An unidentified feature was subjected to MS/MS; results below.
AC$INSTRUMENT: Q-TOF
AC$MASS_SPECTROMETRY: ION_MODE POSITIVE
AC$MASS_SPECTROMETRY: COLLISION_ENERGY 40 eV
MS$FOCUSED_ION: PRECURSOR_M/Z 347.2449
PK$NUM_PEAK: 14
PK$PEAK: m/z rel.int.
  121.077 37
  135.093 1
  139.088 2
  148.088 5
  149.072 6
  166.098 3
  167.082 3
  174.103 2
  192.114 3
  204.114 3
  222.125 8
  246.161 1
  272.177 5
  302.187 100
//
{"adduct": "[M+H]+", "neutral_mass": "346.2369", "precursor_ion": "C19H31N4O2+", "fragments": "302.187 C17H24N3O2+, 222.125 C11H16N3O2+, 149.072 C8H9N2O+, 148.088 C8H10N3+, 121.077 C7H9N2+", "neutral_losses": "C2H7N (dimethylamine or ethylamine) to 302.187", "formula": "C19H30N4O2", "rdbe": "7", "groups": "amide, tertiary amine, pyridine, morpholine", "smiles": "C1CCCC12CN(C(=O)c1cc(N(C)C)ccn1)C(CN(C)C)CO2"}
